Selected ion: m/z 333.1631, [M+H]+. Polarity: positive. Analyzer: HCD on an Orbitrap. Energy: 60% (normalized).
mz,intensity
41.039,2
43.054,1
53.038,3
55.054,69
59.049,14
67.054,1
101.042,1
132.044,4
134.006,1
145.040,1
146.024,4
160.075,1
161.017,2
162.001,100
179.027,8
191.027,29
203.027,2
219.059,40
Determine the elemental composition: C18H24N2O2S
Any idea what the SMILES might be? CC(C)OCCCn1c(SCC2CC2)nc2ccccc2c1=O
